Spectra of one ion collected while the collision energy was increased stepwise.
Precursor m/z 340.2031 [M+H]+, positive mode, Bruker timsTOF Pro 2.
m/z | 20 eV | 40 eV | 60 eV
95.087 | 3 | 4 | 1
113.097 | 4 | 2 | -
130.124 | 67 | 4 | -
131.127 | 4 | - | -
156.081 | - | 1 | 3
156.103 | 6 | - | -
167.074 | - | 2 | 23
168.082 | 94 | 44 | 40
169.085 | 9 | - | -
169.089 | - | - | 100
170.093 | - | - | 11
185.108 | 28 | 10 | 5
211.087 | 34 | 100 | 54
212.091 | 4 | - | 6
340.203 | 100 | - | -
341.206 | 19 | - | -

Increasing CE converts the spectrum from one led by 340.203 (C20H26N3O2+) to one led by 169.089 (C12H11N+).
FRAGMENTS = 211.087 C13H11N2O+, 185.108 C12H13N2+, 169.089 C12H11N+, 168.082 C12H10N+, 167.074 C12H9N+, 130.124 C7H16NO+
FORMULA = C20H25N3O2
SMILES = O=C(NCCC1CCCCO1)NCc1ccc(-c2cccnc2)cc1
NAME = 3-[2-(oxan-2-yl)ethyl]-1-{[4-(pyridin-3-yl)phenyl]methyl}urea
